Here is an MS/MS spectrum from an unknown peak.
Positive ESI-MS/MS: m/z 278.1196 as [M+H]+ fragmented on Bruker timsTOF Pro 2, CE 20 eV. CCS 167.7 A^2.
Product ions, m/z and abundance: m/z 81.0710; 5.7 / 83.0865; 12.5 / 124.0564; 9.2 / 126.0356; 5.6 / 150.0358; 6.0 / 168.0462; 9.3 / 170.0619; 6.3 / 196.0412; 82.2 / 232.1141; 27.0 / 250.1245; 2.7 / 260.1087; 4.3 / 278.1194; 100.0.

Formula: C15H16FNO3
Smiles: O=C(O)Cc1ccc(NC(=O)C2CC=CCC2)cc1F
